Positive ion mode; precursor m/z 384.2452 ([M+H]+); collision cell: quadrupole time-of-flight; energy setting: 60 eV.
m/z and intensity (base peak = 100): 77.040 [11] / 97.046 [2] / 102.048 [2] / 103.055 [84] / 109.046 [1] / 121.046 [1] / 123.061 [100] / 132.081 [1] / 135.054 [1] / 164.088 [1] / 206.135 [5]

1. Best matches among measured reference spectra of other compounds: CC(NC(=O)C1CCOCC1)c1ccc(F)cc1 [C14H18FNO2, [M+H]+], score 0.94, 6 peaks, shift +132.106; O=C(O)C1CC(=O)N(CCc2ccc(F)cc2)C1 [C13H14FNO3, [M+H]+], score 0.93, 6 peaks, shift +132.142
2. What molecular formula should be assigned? C23H30FN3O
3. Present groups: amide, tertiary amine, aniline nitrogen, benzene ring, piperidine, aryl fluoride
4. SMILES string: c1(NC2CCN(CCc3ccc(F)cc3)CC2)ccc(CC(=O)N(C)C)cc1
